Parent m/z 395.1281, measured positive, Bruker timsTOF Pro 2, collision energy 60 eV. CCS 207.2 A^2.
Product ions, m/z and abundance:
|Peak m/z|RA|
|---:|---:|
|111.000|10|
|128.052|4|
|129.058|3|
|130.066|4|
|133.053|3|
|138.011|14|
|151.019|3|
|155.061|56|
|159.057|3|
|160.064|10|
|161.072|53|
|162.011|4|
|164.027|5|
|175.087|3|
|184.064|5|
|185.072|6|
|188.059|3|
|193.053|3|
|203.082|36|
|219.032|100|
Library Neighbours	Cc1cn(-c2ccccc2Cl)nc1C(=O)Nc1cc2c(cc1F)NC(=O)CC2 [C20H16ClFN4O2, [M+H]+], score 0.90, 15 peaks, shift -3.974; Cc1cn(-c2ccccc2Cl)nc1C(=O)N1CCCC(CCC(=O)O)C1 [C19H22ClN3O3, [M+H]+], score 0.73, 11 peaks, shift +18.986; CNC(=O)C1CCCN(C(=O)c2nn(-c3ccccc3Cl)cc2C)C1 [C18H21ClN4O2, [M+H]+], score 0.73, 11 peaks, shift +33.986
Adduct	[M+H]+
Formula	C21H19ClN4O2
Precursor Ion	C21H20ClN4O2+
Fragments	219.032 C11H8ClN2O+; 203.082 C11H11N2O2+; 161.072 C9H9N2O+; 155.061 C10H7N2+; 111.000 C6H4Cl+
Smiles	Cc1cn(-c2ccccc2Cl)nc1C(=O)Nc1ccc2c(c1)CCC(=O)N2C
